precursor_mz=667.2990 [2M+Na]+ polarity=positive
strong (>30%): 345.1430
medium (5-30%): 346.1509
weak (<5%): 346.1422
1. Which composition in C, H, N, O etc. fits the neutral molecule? C17H18N6O
2. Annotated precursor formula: C34H36N12NaO2+
3. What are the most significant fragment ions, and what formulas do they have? 345.1430 C17H18N6NaO+
4. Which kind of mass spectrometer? Bruker timsTOF Pro 2
5. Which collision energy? 40 eV
6. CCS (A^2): 269.0
